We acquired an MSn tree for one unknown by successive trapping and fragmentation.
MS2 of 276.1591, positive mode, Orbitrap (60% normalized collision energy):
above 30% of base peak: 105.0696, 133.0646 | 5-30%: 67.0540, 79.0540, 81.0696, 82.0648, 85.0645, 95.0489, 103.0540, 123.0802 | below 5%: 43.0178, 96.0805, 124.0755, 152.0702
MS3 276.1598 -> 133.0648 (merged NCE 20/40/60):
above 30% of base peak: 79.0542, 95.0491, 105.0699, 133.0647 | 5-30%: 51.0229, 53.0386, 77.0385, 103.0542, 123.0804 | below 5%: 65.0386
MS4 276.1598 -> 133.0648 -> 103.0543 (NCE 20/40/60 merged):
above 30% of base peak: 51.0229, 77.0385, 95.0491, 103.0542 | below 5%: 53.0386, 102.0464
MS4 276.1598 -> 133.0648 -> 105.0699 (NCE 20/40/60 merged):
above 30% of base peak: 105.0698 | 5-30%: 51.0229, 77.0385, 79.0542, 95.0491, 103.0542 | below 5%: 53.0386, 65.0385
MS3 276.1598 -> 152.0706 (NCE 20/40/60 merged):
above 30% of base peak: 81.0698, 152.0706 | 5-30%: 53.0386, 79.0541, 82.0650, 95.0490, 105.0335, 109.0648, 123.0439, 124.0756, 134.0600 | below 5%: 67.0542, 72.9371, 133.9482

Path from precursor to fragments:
C16H22NO3+ -(C7H13NO2)-> C9H9O+ -(CH2O)-> C8H7+
C16H22NO3+ -(C7H13NO2)-> C9H9O+ -(CO)-> C8H9+
C16H22NO3+ -(C8H12O)-> C8H10NO2+
Ion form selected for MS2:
[M+H]+
So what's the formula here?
C16H21NO3
Translate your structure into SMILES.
Cc1cccc(C(=O)N2CCC(CC(=O)O)CC2)c1C
